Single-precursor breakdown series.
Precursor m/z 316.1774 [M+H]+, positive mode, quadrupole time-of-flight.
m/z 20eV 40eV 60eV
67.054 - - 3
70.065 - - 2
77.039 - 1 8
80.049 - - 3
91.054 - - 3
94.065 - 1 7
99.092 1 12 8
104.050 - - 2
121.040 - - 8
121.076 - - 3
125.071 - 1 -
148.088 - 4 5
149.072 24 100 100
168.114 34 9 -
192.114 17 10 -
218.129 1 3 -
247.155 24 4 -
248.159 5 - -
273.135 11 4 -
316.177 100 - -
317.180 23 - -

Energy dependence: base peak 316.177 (C16H22N5O2+) at low CE -> 149.072 (C8H9N2O+) at high CE.
Can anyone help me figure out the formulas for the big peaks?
273.135 C14H17N4O2+, 247.155 C13H19N4O+, 192.114 C10H14N3O+, 168.114 C8H14N3O+, 149.072 C8H9N2O+, 99.092 C5H11N2+
What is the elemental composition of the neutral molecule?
C16H21N5O2
Name:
3-{4-[(1,2-oxazol-3-yl)methyl]piperazine-1-carbonyl}-4,5,6,7-tetrahydro-2H-indazole
Connectivity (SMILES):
O=C(c1[nH]nc2c1CCCC2)N1CCN(Cc2ccon2)CC1
